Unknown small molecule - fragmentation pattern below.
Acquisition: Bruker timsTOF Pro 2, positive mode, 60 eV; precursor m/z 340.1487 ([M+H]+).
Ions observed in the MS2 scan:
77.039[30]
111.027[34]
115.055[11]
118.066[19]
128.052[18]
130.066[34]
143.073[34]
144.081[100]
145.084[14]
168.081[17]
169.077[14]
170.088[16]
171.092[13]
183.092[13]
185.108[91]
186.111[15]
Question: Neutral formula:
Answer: C19H21N3OS
Question: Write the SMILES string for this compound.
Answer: Cc1nn(-c2ccccc2)c(C)c1CC(=O)NCCc1cccs1
Question: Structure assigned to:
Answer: 2-(3,5-dimethyl-1-phenyl-1H-pyrazol-4-yl)-N-[2-(thiophen-2-yl)ethyl]acetamide
